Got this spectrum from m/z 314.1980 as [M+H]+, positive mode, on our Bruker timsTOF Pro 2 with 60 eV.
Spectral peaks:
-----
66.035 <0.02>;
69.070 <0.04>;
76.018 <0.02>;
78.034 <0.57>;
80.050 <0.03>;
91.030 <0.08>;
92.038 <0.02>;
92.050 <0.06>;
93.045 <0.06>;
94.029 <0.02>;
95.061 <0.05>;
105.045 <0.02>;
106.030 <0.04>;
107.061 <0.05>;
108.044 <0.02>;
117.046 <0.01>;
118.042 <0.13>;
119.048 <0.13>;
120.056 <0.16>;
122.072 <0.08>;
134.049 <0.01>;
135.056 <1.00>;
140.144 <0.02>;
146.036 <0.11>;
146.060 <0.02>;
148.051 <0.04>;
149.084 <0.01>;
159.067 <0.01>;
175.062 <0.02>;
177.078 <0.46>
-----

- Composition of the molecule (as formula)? C17H23N5O
- Give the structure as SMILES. CN(C(=O)c1ccnc(-n2cncn2)c1)C1CCCCCCC1
